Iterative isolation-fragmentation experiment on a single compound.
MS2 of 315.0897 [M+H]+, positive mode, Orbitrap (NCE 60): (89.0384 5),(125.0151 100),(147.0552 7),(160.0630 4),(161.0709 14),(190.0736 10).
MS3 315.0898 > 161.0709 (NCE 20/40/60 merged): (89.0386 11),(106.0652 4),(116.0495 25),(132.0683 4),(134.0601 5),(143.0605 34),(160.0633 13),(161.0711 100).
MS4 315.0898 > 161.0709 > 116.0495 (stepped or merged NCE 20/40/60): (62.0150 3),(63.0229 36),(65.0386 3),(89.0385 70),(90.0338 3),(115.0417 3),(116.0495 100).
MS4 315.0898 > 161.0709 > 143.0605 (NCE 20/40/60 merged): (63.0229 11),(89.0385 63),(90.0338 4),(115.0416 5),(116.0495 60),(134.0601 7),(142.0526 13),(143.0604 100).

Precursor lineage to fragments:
C17H16ClN2O2+ -(C8H7ClO)-> C9H9N2O+ -(CH3NO)-> C8H6N+
C17H16ClN2O2+ -(C8H7ClO)-> C9H9N2O+ -(H2O)-> C9H7N2+
FORMULA	C17H15ClN2O2
SMILES	COc1cc(N)c2nc(OCc3cccc(Cl)c3)ccc2c1
